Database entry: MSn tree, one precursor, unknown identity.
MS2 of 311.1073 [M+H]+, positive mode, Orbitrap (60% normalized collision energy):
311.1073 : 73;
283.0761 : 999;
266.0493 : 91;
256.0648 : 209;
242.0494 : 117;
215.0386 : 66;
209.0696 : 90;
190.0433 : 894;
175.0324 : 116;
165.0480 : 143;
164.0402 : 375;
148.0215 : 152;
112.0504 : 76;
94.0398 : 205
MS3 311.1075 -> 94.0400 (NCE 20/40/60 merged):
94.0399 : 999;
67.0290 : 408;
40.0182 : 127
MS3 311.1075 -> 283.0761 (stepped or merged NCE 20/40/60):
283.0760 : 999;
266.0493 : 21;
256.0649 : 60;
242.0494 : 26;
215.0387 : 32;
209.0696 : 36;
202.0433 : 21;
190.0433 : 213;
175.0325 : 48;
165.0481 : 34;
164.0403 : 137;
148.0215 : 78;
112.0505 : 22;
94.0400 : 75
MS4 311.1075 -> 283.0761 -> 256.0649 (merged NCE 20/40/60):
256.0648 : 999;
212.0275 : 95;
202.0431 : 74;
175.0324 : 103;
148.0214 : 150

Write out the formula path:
C15H15N6S+ -(C2H4)-> C13H11N6S+ -(CHN)-> C12H10N5S+
{"formula": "C15H14N6S", "smiles": "CCn1cnc2c(Nc3ccc4sc(C)nc4c3)ncnc21"}
